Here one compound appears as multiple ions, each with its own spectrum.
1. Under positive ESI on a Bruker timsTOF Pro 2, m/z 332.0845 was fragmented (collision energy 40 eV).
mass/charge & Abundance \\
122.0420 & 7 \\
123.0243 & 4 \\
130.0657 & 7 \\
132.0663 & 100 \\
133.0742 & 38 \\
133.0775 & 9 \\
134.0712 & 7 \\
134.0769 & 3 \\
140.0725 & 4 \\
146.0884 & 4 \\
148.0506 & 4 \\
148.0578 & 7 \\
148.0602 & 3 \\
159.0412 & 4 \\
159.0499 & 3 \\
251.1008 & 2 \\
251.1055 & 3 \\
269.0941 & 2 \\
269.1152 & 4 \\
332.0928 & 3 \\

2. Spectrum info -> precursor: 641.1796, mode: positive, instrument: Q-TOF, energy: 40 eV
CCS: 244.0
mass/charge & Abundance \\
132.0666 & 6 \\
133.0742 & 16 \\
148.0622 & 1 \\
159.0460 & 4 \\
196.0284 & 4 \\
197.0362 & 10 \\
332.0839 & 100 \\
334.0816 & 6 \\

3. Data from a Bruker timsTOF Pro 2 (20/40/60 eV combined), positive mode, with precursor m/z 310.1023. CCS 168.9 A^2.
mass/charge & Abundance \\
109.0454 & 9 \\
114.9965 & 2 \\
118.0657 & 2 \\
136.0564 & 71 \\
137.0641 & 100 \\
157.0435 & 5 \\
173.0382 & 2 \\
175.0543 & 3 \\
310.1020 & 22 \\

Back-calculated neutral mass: 309.0953 from 332.0845 as [M+Na]+, 309.0952 from 641.1796 as [2M+Na]+, 309.0950 from 310.1023 as [M+H]+.
Question: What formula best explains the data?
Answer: C14H16FN3O2S
Question: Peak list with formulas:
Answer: from the [M+H]+ precursor, 157.0435 C6H9N2OS+, 136.0564 C8H7FN+, 109.0454 C7H6F+
Question: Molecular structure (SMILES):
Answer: CC(C)n1cnc(S(=O)(=O)N2CCc3cccc(F)c32)c1
